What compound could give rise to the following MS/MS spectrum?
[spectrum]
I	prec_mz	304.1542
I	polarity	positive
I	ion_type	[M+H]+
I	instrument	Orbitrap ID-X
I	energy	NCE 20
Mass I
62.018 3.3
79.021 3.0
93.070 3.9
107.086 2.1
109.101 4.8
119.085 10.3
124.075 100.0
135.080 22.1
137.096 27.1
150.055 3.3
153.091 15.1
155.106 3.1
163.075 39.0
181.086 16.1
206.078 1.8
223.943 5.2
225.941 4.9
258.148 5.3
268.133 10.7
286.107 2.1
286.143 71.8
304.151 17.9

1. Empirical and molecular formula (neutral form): C17H21NO4
2. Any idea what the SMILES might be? c1(NC(=O)C2CC(=O)OC23CCCCC3)ccc(OC)cc1
3. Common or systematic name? N-(4-methoxyphenyl)-2-oxo-1-oxaspiro[4.5]decane-4-carboxamide
